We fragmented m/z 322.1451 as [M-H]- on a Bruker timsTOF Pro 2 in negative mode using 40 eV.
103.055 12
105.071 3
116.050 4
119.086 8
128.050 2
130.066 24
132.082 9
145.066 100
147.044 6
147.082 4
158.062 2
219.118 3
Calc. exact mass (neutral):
323.1521
Formula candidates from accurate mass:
C11H23FN5O3P (+0.4 ppm), C20H21NO3 (+0.7 ppm), C10H19F6N5 (-6.5 ppm), C17H25NO3S (-9.7 ppm); 34 CHNOPSFCl formulas within 10 ppm
Best-fit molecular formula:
C20H21NO3
Annotated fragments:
145.066 C10H9O-, 132.082 C9H10N-, 130.066 C9H8N-, 119.086 C9H11-, 103.055 C8H7-
Sum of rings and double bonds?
11
Which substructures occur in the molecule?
carboxylic acid, amide, benzene ring
Structure, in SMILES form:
Cc1ccc(CC(=O)N2CCc3cccc(C(=O)O)c3C2)cc1C
